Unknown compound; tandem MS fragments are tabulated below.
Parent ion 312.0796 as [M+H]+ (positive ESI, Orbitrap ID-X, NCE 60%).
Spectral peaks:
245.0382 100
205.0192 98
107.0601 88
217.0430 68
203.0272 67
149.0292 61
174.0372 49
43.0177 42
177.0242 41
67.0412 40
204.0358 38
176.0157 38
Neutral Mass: 311.0728
Precursor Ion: C16H14N3O2S+
Formula: C16H13N3O2S
Rdbe: 12
Class: Organoheterocyclic compounds / Thienopyrimidines
Smiles: Cc1ccc(-c2csc3nc(C)n(-n4cccc4)c(=O)c23)o1
